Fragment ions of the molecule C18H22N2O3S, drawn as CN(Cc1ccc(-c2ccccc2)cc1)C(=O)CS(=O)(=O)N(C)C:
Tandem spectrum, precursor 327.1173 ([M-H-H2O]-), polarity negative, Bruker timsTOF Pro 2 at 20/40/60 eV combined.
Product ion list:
- strong: 177.070 [C6H13N2O2S-]; 327.119 [C18H19N2O2S-]
- medium: 93.997 [CH4NO2S-]; 146.061 [C9H8NO-]; 162.047 [C5H10N2O2S-]
- weak: 63.963 [O2S-]; 78.974; 120.013 [C3H6NO2S-]
Collision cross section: 182.4
